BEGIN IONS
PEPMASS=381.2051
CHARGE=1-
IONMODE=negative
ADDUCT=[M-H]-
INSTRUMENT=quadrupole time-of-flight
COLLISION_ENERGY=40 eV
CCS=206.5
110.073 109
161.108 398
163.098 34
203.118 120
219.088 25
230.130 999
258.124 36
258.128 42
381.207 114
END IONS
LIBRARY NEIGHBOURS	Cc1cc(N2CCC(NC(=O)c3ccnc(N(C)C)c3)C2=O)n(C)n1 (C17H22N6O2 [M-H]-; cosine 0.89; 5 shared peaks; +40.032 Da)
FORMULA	C20H26N6O2
SMILES	C1CC(C)CN1c1cc(C(=O)NC2CCN(c3cc(C)nn3C)C2=O)ccn1
